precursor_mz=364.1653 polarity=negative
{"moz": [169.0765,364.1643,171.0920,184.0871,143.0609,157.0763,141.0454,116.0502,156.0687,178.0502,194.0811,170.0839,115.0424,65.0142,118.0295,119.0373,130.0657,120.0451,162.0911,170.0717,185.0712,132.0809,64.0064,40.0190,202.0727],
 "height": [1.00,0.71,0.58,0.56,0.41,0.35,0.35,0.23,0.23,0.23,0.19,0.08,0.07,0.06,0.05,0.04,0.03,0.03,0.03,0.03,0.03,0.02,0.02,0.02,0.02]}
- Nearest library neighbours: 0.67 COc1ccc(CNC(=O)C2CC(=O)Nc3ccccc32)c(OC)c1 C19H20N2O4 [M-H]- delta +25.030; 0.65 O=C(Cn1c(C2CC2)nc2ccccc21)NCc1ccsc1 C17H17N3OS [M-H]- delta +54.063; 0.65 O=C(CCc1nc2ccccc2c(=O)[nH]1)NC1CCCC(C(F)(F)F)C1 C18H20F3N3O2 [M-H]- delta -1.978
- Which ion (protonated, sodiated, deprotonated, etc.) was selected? [M-H]-
- Neutral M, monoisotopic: 365.1739
- Which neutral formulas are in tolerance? C14H28FN5OS2 (+1.8 ppm), C21H23N3O3 (-3.7 ppm), C11H26F3N5O3S (+4.7 ppm); 29 CHNOPSFCl formulas within 5 ppm
- Elemental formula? C21H23N3O3
- Rings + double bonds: 12
- Annotation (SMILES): COC(=O)c1cc(CNC(C)c2ncc(-c3ccccc3)[nH]2)ccc1OC
- Instrument: Orbitrap ID-X, MSn scans merged into one pseudo-MS2
- Energy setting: stepped or merged NCE 20/30/40/60
